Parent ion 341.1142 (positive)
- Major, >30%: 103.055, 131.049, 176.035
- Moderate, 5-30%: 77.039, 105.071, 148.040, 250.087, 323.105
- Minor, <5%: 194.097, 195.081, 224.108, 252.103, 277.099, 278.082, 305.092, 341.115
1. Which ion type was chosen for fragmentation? [M+H]+
2. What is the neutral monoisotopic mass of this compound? 340.1059
3. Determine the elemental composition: C18H16N2O5
4. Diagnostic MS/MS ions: 77.039 = phenyl
5. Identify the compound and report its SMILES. O=C1COc2ccc(C(=O)NCCc3cccc(C(=O)O)c3)cc2N1
6. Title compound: 3-{2-[(3-oxo-3,4-dihydro-2H-1,4-benzoxazin-6-yl)formamido]ethyl}benzoic acid
7. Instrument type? Bruker timsTOF Pro 2
8. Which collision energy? 40 eV
9. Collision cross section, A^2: 177.1
